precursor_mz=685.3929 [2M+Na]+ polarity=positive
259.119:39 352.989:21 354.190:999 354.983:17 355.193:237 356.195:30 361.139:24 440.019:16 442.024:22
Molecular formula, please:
C17H25N5O2
Main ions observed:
354.190 C17H25N5NaO2+, 259.119 C13H15N4O2+
Rings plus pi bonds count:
8
Canonical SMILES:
Cc1ccc(C(=O)NC2CCCCC2Cc2n[nH]c(=O)n2C)n1C
MS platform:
Bruker timsTOF Pro 2
Energy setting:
20/40/60 eV combined
CCS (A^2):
259.1
